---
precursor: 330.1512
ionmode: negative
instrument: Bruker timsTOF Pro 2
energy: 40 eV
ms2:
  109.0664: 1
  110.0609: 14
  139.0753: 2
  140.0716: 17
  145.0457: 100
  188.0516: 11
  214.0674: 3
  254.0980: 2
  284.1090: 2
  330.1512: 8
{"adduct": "[M-H]-", "formula": "C19H22FNO3", "fragments": "188.0516 C11H7FNO-; 145.0457 C10H6F-; 140.0716 C7H10NO2-; 110.0609 C6H8NO-", "smiles": "O=C(NC(CCO)C1CCOCC1)c1ccc(F)c2ccccc12", "name": "4-fluoro-N-[3-hydroxy-1-(oxan-4-yl)propyl]naphthalene-1-carboxamide"}
